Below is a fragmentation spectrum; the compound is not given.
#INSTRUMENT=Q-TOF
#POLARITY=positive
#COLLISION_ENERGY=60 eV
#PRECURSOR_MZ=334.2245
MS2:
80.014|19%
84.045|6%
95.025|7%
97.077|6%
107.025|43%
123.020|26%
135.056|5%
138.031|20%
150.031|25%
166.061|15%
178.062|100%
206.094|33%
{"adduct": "[M+H]+", "formula": "C17H27N5O2", "smiles": "CCn1cc(C#N)c(=O)n(CCCN2CCN(C(C)C)CC2)c1=O", "name": "1-ethyl-2,4-dioxo-3-{3-[4-(propan-2-yl)piperazin-1-yl]propyl}-1,2,3,4-tetrahydropyrimidine-5-carbonitrile"}
